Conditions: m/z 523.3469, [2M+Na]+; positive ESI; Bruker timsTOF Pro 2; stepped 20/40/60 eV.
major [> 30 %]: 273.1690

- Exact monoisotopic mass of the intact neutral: 250.1794
- Candidate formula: C13H22N4O
